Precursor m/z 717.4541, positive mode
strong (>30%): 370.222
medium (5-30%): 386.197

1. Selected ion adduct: [2M+Na]+
2. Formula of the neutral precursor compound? C18H29N5O2
3. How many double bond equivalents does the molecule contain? 7
4. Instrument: Bruker timsTOF Pro 2
5. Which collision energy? stepped 20/40/60 eV
6. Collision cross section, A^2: 247.7
